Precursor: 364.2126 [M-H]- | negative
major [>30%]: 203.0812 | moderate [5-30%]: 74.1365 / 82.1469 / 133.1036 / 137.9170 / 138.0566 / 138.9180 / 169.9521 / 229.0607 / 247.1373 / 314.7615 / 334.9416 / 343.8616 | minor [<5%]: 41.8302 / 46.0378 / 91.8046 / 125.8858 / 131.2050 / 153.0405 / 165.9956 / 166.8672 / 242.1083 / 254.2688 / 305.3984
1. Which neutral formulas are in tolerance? C18H33F2NO2S (-0.4 ppm), C21H27N5O (-4.6 ppm), C24H31NS (+5.9 ppm), C18H28FN5O2 (-7.7 ppm), C19H32N3O2P (-9.1 ppm); 24 CHNOPSFCl formulas within 10 ppm
2. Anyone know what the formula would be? C21H27N5O
3. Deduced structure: Cc1n[nH]c(C)c1C1CCCN1C(=O)NCCc1c[nH]c2cccc(C)c12
4. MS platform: Bruker timsTOF Pro 2
5. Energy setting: 20 eV
6. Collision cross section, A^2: 196.2
